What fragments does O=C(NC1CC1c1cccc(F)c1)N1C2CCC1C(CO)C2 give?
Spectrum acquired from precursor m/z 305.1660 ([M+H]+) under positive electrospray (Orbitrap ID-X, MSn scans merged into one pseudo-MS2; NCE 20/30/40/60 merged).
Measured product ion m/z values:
mz,intensity,formula
67.054,92,C5H7+
91.054,38,C7H7+
93.070,61,C7H9+
109.045,29,C7H6F+
111.080,65,C7H11O+
128.107,56,C7H14NO+
152.087,98,C9H11FN+
154.086,100,C8H12NO2+
